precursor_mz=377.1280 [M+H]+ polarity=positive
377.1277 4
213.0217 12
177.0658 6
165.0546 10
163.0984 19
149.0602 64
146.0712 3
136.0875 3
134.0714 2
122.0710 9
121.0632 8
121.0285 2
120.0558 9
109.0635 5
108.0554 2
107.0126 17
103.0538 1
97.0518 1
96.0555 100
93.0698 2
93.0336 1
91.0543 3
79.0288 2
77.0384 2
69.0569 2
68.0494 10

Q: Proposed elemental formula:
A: C17H20N4O4S
Q: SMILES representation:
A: O=S(=O)(c1ccc2c(c1)OCCCO2)N1CCN(c2ncccn2)CC1
Q: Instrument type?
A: Bruker timsTOF Pro 2
Q: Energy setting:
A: 40 eV
Q: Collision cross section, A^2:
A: 186.0
